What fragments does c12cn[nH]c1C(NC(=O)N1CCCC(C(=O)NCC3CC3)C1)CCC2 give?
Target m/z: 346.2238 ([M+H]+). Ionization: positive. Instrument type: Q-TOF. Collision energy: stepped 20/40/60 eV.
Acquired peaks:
Intense:
84.0806; 121.0764; 183.1498; 209.1290; 226.1556
Moderate:
112.0760; 346.2243
Collision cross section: 185.8
